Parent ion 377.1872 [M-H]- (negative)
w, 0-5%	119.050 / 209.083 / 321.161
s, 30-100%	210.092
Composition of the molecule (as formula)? C23H26N2O3. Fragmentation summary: 210.092 C14H12NO-, 209.083 C14H11NO-. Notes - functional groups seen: amide, benzene ring, piperidine. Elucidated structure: CCC(=O)N1CCCCC1C(=O)Nc1cccc(-c2ccc3c(c2)CCO3)c1. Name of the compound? N-[3-(2,3-dihydro-1-benzofuran-5-yl)phenyl]-1-propanoylpiperidine-2-carboxamide. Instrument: Bruker timsTOF Pro 2. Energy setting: 60 eV. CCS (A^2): 205.4.
